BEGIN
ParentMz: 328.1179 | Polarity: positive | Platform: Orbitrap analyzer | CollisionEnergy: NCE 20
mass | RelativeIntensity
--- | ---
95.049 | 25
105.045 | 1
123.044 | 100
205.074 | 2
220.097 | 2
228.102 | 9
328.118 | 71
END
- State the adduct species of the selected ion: [M+H]+
- Calc. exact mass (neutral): 327.1107
- What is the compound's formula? C18H17NO5
- Annotated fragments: 228.102 C14H14NO2+, 123.044 C7H7O2+, 95.049 C6H7O+
- RDBE: 11
- Ontology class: Benzene and substituted derivatives / Diphenylethers
- Functional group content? carboxylic acid; lactam; methoxy; benzene ring
- State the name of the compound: 1-[4-(2-methoxyphenoxy)phenyl]-5-oxopyrrolidine-3-carboxylic acid
- Write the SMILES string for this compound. COc1ccccc1Oc1ccc(N2CC(C(=O)O)CC2=O)cc1
